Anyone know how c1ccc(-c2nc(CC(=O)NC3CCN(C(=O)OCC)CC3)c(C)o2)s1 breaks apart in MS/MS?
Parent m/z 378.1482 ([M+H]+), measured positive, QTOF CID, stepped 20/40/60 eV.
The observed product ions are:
378.1489(100) = C18H24N3O4S+, 205.0438(45) = C10H9N2OS+, 178.0330(45) = C9H8NOS+, 206.0311(24), 84.0812(22) = C5H10N+, 110.0063(18), 128.0714(15) = C6H10NO2+, 156.1024(10) = C8H14NO2+, 110.9924(9), 288.1179(7) = C15H18N3OS+, 332.1074(5) = C16H18N3O3S+, 112.1128(4) = C7H14N+, 127.0872(3) = C6H11N2O+, 223.0542(2)
